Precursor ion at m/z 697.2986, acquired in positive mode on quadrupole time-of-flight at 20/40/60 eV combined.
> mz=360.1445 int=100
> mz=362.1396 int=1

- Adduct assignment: [2M+Na]+
- Molecular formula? C18H19N5O2
